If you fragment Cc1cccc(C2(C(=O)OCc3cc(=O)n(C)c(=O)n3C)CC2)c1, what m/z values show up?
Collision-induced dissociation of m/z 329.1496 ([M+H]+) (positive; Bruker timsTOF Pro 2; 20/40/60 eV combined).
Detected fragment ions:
91.055	24
115.055	12
116.063	16
125.072	62
131.086	62
226.124	11
283.145	30
329.150	100
Collision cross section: 173.4
